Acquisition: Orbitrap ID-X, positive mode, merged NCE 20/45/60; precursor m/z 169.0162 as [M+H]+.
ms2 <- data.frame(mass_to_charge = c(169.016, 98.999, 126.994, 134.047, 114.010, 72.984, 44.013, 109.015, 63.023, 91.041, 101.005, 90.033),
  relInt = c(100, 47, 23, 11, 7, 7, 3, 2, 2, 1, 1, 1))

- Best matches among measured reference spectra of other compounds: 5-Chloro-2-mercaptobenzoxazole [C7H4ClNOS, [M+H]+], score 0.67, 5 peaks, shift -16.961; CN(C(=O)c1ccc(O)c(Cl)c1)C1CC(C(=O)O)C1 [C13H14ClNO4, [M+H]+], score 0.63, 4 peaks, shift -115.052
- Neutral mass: 168.0090
- Chemical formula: C7H5ClN2O
- MS2 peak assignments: 134.047 C7H6N2O+
- Ontology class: Benzoxazoles
- Connectivity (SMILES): Nc1nc2cc(Cl)ccc2o1
- Putative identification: Zoxazolamine
